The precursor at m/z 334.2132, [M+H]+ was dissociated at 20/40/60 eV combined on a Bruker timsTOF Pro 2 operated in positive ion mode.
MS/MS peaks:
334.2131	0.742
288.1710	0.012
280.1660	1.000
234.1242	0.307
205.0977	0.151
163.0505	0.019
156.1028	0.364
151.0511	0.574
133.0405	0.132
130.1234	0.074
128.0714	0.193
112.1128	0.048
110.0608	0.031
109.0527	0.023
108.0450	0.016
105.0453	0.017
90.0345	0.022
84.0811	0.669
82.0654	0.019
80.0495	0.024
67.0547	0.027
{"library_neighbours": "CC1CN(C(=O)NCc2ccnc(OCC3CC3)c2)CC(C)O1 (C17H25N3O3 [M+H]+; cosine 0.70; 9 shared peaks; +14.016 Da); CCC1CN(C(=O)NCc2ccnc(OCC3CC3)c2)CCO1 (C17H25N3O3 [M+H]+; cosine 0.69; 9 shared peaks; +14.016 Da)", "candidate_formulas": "C18H27N3O3 (+2.0 ppm), C17H32ClNO3 (-3.4 ppm), C13H28ClN7O (+4.6 ppm); 17 CHNOPSFCl formulas within 10 ppm", "formula": "C18H27N3O3", "diagnostic_ions": "84.0811 = tetrahydropyridinium (piperidine type)", "smiles": "c1cnc(OCC2CC2)cc1CNC(=O)N1CCC(OCC)CC1", "name": "N-{[2-(cyclopropylmethoxy)pyridin-4-yl]methyl}-4-ethoxypiperidine-1-carboxamide"}
